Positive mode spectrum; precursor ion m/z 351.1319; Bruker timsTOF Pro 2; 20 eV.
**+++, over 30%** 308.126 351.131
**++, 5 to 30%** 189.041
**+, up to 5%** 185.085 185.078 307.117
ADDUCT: [M+Na]+
FORMULA: C18H20N2O4
SMILES: COc1cccc(C(N)=O)c1OCc1cccc(C(=O)N(C)C)c1
